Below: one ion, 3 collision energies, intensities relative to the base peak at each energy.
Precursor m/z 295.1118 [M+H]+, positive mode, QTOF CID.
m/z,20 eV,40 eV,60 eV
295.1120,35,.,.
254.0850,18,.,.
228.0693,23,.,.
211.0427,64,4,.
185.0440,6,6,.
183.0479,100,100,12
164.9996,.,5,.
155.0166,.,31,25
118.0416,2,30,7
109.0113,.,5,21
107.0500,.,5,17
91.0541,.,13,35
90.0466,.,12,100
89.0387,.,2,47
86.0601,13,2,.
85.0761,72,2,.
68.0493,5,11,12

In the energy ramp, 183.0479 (C9H11O2S+) starts as the base peak and 90.0466 (C7H6+) ends as it.
Which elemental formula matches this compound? C14H18N2O3S
Tentative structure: CCS(=O)(=O)c1cccc(CC(=O)NC(C)CC#N)c1
